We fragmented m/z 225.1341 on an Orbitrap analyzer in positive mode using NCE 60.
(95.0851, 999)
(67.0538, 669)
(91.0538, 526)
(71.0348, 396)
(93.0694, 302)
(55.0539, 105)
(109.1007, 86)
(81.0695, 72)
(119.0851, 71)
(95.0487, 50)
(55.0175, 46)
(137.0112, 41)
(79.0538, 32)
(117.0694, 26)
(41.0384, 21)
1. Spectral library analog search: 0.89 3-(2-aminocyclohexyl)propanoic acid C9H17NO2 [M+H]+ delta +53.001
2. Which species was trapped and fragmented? [M+H]+
3. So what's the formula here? C10H16N4O2
4. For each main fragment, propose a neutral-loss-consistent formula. 95.0851 C7H11+, 71.0348 CH3N4+, 67.0538 C5H7+
5. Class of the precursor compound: Azoles / Tetrazoles
6. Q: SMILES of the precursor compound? O=C(O)CC1(Cn2cnnn2)CCCCC1
